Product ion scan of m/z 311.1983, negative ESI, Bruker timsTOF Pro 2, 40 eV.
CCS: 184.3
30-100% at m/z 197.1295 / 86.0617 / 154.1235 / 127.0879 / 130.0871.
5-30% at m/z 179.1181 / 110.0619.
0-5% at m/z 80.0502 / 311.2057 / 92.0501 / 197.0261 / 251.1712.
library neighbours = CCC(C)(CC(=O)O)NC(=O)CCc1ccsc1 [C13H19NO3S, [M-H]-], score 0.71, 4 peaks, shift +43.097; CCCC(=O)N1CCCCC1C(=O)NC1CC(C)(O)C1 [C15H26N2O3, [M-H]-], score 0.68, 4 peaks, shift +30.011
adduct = [M-H]-
candidate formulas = C9H28N8O2S (-0.1 ppm), C16H28N2O4 (+2.1 ppm), C11H26F2N6O2 (-9.5 ppm); 17 CHNOPSFCl formulas within 10 ppm
formula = C16H28N2O4
groups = carboxylic acid; amide; piperidine
smiles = C(C(=O)O)C(C)(CC)NC(=O)C1CCN(C(=O)C(C)C)CC1
